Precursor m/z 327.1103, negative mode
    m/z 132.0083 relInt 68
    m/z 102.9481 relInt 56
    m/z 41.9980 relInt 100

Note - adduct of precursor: [M-H]-. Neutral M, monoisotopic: 328.1172. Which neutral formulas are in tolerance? C13H25FO4S2 (-0.8 ppm), C16H16N4O4 (+1.3 ppm), C12H23F2N2O2PS (-3.1 ppm); 28 CHNOPSFCl formulas within 5 ppm. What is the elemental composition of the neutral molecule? C16H16N4O4. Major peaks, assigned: 41.9980 CNO-. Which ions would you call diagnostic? 41.9980 = cyanate. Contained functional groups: urea; benzene ring. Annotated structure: O=C(Nc1ccc2c(c1)OCO2)N1CC(c2nc(C3CC3)no2)C1. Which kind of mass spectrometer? Orbitrap ID-X. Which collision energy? NCE 60.
